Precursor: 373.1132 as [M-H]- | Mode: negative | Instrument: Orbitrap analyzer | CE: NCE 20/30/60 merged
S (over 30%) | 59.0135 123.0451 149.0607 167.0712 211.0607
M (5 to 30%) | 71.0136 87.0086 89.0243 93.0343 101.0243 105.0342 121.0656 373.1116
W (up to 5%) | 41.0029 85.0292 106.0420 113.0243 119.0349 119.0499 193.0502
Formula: C16H22O10
Fragments: 211.0607 C10H11O5-, 167.0712 C9H11O3-, 149.0607 C9H9O2-, 123.0451 C7H7O2-, 59.0135 C2H3O2-
Diagnostic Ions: 59.0135 = acetate or sugar cross-ring ion
Np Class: Terpenoids > Monoterpenoids > Iridoids monoterpenoids
Smiles: O=C(O)C1=COC(OC2OC(CO)C(O)C(O)C2O)C2C(CO)=CCC12
Name: Geniposidic acid
